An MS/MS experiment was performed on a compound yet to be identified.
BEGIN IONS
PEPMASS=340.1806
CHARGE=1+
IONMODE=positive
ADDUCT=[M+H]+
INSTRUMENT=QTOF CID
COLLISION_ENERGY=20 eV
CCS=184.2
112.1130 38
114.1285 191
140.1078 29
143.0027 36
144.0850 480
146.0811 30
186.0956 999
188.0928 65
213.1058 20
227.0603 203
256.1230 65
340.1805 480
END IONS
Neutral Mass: 339.1729
Formula: C15H25N5O2S
Rdbe: 6
Smiles: CC1CC(C)CN(C(=O)CSc2nnnn2C2CCOCC2)C1
